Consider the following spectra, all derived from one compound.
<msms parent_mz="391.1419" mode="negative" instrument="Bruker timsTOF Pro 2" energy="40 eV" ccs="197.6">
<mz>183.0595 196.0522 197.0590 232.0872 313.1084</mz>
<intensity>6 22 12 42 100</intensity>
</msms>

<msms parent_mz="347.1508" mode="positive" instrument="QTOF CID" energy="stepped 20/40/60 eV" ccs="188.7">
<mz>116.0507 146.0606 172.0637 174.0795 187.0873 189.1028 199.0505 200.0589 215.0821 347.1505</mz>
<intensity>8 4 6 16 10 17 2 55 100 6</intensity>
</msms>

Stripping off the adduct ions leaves 346.1437 from 391.1419 as [M+HCOO]-, 346.1435 from 347.1508 as [M+H]+.
Formula	C20H18N4O2
Fragments	from the [M+H]+ precursor, 215.0821 C12H11N2O2+; 200.0589 C11H8N2O2+; 189.1028 C11H13N2O+; 187.0873 C11H11N2O+; 174.0795 C10H10N2O+
Smiles	COc1ccccc1-c1nn(C)cc1C(=O)NCc1cccc(C#N)c1
